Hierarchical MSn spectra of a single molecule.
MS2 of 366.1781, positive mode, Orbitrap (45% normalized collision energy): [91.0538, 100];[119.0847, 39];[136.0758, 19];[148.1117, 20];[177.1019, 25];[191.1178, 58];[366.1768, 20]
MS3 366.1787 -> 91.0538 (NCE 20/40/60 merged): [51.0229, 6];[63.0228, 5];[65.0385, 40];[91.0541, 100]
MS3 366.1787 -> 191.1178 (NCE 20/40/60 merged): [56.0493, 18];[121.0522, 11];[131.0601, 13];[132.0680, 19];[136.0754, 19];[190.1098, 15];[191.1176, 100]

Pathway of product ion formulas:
C19H25N3NaO3+ -(C12H18N3NaO3)-> C7H7+
C19H25N3NaO3+ -(C8H10NNaO2)-> C11H15N2O+
How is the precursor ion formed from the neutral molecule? [M+Na]+
Give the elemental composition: C19H25N3O3
Known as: 1-(2-METHOXYPHENYL)-4-[5-METHYL-2-(PROPAN-2-YL)-1,3-OXAZOLE-4-CARBONYL]PIPERAZINE
What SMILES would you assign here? n1c(C(C)C)oc(C)c1C(=O)N1CCN(c2ccccc2OC)CC1
